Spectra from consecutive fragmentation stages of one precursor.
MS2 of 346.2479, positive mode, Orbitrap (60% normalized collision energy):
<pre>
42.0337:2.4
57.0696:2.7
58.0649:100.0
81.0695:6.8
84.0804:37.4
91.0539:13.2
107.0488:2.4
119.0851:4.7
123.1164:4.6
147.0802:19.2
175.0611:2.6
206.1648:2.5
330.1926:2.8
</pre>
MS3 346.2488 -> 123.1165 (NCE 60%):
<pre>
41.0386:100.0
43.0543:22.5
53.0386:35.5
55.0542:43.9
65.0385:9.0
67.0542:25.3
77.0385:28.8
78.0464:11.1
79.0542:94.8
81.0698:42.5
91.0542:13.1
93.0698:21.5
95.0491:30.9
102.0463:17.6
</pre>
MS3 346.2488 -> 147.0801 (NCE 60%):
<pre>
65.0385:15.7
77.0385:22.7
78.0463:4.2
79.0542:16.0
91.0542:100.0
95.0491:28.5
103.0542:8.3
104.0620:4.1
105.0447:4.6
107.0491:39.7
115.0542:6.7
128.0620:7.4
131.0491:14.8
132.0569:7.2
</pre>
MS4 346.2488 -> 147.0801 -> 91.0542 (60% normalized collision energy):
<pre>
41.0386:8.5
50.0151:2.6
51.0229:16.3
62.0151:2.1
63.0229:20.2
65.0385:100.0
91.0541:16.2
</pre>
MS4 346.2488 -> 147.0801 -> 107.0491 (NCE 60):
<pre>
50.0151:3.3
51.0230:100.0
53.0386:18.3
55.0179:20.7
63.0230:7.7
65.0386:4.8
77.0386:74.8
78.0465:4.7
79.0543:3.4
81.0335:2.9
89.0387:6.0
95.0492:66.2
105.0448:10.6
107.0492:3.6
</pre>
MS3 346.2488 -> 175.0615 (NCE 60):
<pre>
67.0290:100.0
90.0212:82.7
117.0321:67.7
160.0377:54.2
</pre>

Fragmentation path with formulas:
C20H32N3O2+ -(C11H17N3O2)-> C9H15+
C20H32N3O2+ -(C10H21N3O)-> C10H11O+ -(C3H4O)-> C7H7+
C20H32N3O2+ -(C10H21N3O)-> C10H11O+ -(C3H4)-> C7H7O+
C20H32N3O2+ -(C10H23N2)-> C10H9NO2+
- By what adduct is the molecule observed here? [M+H]+
- What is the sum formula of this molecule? C20H31N3O2
- Structure, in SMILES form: CC1(C)CC(NC(=O)NC2CCCOc3ccccc32)CC(C)(C)N1
